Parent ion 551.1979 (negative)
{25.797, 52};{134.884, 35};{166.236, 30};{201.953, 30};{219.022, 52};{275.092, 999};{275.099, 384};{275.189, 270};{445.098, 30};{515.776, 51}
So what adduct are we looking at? [2M-H]-
Which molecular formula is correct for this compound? C13H13FN4O2
Any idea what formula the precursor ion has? C26H25F2N8O4-
Instrument: Bruker timsTOF Pro 2
CE: stepped 20/40/60 eV
Collision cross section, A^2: 250.1
